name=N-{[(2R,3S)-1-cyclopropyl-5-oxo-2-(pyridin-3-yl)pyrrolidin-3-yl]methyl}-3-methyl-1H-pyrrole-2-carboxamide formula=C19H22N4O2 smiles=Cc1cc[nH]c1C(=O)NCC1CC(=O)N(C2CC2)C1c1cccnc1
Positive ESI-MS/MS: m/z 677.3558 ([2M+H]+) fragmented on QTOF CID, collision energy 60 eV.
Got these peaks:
ms2 = [
    (80.0485,2),
    (82.0661,6),
    (92.0507,3),
    (108.0445,100),
    (130.0678,3),
    (146.0600,3),
    (161.0723,4),
    (173.0709,3),
    (175.0878,5),
    (203.1190,15),
    (204.1147,4),
    (215.1184,6),
    (232.0747,4),
    (232.1457,65),
    (258.1245,15),
    (339.1802,7)
]
Ion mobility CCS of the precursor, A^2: 261.6
